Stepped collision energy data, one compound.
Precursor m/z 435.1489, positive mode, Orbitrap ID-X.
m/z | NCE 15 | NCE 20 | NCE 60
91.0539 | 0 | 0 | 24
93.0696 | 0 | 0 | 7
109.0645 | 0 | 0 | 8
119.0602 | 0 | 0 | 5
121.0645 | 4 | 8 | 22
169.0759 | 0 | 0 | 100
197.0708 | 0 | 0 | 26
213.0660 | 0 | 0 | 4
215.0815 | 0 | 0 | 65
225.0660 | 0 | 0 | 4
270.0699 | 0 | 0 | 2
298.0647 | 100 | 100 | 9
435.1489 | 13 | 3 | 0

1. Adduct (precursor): [M+H]+
2. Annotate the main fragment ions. 298.0647 C15H12N3O2S+, 121.0645 C8H9O+, 91.0539 C7H7+
3. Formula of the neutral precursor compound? C23H22N4O3S
4. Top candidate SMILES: COc1ccccc1CNC(=O)CSc1nc2c(-c3ccccc3)c[nH]c2c(=O)n1C
